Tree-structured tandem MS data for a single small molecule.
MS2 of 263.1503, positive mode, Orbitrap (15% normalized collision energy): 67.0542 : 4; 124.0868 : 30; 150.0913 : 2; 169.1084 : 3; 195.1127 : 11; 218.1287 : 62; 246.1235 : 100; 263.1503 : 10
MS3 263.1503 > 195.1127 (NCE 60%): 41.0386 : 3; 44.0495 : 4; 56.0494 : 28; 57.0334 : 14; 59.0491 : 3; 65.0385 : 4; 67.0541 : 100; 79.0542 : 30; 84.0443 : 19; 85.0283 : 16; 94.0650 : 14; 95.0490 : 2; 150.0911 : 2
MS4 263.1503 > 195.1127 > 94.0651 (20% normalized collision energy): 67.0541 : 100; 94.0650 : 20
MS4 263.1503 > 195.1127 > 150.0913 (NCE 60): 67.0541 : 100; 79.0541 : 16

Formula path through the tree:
C13H19N4O2+ -(C3H4N2)-> C10H15N2O2+ -(C4H7NO2)-> C6H8N+
C13H19N4O2+ -(C3H4N2)-> C10H15N2O2+ -(CH3NO)-> C9H12NO+
1. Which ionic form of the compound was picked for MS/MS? [M+H]+
2. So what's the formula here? C13H18N4O2
3. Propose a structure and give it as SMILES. CC(Cn1cccn1)(NC(=O)C1CC=CC1)C(N)=O
